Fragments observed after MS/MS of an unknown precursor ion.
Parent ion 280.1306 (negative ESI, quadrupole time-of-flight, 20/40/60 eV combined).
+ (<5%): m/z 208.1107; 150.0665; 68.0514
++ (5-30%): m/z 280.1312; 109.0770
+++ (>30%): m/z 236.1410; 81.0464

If [M-H]- is correct, the neutral compound is 280.1306 + 1.0073 = 281.1379 Da.
16 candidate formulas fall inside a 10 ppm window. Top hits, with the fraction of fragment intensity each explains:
C13H19N3O4 +1.1 ppm, 100%
C10H20FN3O5 -2.9 ppm, 99%
C8H20ClN7O2 +4.2 ppm, 99%
C11H24NO5P -4.7 ppm, 93%
C11H18F3N3O2 +9.8 ppm, 98%
The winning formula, C13H19N3O4, shows a +1.1 ppm deviation and RDBE 6.
My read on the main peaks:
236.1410 C12H18N3O2-, loss of carbon dioxide (CO2)
109.0770 C6H9N2-, loss of C7H9NO4
81.0464 C4H5N2-, loss of C9H13NO4
Parts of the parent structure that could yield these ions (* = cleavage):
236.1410 *CC1COCCN1C(=O)c1cc(C)nn1CC
109.0770 *c1cc(C)nn1CC
81.0464 *c1cc(C)nn1*
Candidate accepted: CCn1nc(C)cc1C(=O)N1CCOCC1CC(=O)O, C13H19N3O4.
